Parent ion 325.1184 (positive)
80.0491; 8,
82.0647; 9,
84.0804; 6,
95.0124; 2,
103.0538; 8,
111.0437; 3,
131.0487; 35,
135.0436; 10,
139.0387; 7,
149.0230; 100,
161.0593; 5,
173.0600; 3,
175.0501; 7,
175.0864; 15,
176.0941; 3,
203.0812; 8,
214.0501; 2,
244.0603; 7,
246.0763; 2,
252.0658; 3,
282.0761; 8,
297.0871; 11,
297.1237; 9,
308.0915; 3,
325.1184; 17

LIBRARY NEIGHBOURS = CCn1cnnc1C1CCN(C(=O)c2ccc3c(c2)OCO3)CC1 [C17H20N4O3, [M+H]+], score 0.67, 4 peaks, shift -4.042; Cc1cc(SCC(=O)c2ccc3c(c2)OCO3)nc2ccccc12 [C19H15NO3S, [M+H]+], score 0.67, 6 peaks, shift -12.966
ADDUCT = [M+H]+
FORMULA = C18H16N2O4
PRECURSOR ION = C18H17N2O4+
NEUTRAL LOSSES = CO (carbon monoxide) to 297.1237; C2H4 (ethylene) to 297.0871
DIAGNOSTIC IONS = 84.0804 = tetrahydropyridinium (piperidine type)
GROUPS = nitrile, benzene ring, piperidine
SMILES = N#Cc1c(N2CCCCC2)cc(-c2ccc3c(c2)OCO3)oc1=O
NAME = 2-Oxo-4-piperidino-6-(1,3-benzodioxole-5-yl)-2H-pyran-3-carbonitrile
INSTRUMENT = Orbitrap ID-X
COLLISION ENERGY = 45% (normalized)
